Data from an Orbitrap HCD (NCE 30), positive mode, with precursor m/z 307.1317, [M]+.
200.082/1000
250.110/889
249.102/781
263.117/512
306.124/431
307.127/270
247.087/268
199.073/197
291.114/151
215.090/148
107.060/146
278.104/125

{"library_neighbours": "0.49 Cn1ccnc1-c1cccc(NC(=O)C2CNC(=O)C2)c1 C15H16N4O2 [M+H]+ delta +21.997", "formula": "C18H17N3O2", "precursor_ion": "C18H17N3O2+", "fragments": "306.124 C18H16N3O2+; 263.117 C17H15N2O+; 250.110 C16H14N2O+; 249.102 C16H13N2O+; 200.082 C11H10N3O+", "class": "Organoheterocyclic compounds > Benzodiazepines", "smiles": "COc1ccc(C2Nc3ccccc3NC3=C2C(=O)NC3)cc1"}
